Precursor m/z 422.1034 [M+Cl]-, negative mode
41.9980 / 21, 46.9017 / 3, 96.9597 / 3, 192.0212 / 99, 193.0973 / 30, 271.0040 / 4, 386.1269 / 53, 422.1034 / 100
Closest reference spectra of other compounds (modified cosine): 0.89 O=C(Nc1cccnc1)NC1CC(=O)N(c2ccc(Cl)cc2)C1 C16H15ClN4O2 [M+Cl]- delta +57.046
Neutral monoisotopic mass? 387.1350
Possible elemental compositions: C18H18FN5O4 (-0.7 ppm), C20H22ClN3O3 (-2.5 ppm), C14H27Cl2N3O5 (+3.2 ppm), C13H21N7O5S (+3.9 ppm); 58 CHNOPSFCl formulas within 5 ppm
Chemical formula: C20H22ClN3O3
Neutral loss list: ClH (hydrogen chloride) to 386.1269
Report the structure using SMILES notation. O=C(NC1CC(=O)N(c2ccc(Cl)cc2)C1)N(CCO)Cc1ccccc1
MS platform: Orbitrap ID-X
CE: stepped or merged NCE 15/20/60
